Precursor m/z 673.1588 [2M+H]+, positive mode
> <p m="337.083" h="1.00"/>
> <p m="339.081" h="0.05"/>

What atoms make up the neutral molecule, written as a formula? C13H15F3N2O3S
Which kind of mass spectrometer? Bruker timsTOF Pro 2
Collision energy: 20 eV
Collision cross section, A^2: 227.6
